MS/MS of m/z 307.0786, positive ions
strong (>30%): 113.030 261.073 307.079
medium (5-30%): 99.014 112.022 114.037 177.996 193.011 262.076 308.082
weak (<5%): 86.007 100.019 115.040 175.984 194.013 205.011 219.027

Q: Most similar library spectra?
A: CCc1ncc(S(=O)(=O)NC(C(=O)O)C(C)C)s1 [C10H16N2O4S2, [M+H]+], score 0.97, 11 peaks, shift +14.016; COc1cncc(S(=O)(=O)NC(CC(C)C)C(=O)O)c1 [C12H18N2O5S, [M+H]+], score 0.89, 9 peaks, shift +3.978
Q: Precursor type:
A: [M+H]+
Q: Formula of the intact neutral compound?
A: C11H18N2O4S2
Q: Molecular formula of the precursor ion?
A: C11H19N2O4S2+
Q: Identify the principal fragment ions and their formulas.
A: 261.073 C10H17N2O2S2+, 193.011 C5H9N2O2S2+, 114.037 C5H8NS+, 113.030 C5H7NS+, 99.014 C4H5NS+
Q: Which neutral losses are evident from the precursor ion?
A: CH2O2 (formic acid (or H2O + CO)) to 261.073
Q: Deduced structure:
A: CCc1ncc(S(=O)(=O)NC(CC(C)C)C(=O)O)s1
Q: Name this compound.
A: (2S)-2-(2-ethyl-1,3-thiazole-5-sulfonamido)-4-methylpentanoic acid
Q: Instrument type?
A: Bruker timsTOF Pro 2
Q: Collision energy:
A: stepped 20/40/60 eV
Q: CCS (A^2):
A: 170.8
